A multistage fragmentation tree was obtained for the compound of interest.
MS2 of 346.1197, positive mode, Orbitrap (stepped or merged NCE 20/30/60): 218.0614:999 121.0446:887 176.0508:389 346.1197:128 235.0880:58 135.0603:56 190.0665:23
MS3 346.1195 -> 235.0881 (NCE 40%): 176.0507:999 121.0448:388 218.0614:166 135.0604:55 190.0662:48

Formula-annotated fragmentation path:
C17H17FN3O4+ -(C5H5NO2)-> C12H12FN2O2+
adduct	[M+H]+
formula	C17H16FN3O4
smiles	O=C1CCC(NC(=O)CCc2ncc(-c3ccc(F)cc3)o2)C(=O)N1
